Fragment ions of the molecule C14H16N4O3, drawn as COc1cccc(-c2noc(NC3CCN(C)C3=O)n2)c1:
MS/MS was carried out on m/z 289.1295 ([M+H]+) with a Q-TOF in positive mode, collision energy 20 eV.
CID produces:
s (above 30% of base peak): [113.0711 [C5H9N2O+]	141.0663	149.0714 [C8H9N2O+]	175.0508 [C9H7N2O2+]]
m (5-30%): [98.0598 [C5H8NO+]]
w (below 5%): [107.0492 [C7H7O+]	218.1291 [C12H16N3O+]	246.1233 [C13H16N3O2+]	289.1294 [C14H17N4O3+]]
